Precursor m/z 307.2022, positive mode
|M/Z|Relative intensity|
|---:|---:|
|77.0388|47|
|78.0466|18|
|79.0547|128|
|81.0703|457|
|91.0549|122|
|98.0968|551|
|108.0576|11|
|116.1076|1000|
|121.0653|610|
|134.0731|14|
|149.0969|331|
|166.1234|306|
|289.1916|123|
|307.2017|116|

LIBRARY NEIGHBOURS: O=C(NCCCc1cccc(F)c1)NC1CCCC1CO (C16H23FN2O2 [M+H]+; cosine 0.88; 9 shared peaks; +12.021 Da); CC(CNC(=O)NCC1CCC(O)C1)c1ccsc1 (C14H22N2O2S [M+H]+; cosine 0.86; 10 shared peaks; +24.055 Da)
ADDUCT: [M+H]+
FORMULA: C17H26N2O3
FRAGMENTS: 121.0653 C8H9O+; 116.1076 C6H14NO+; 98.0968 C6H12N+
DIAGNOSTIC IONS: 91.0549 = benzyl/tropylium; 77.0388 = phenyl
SMILES: COc1cccc(CC(C)NC(=O)NCC2CCCC2O)c1
NAME: 3-[(2-hydroxycyclopentyl)methyl]-1-[1-(3-methoxyphenyl)propan-2-yl]urea
INSTRUMENT: Bruker timsTOF Pro 2
COLLISION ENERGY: stepped 20/40/60 eV
CCS: 168.5
